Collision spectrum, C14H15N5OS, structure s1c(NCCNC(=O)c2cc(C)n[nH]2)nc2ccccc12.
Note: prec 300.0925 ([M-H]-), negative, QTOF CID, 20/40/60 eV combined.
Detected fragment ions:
124.0520 [4]
148.0097 [6]
149.0178 [100]
150.0673 [10]
192.0606 [7]
218.0391 [5]
300.0927 [43]
Ion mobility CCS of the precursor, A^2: 168.4
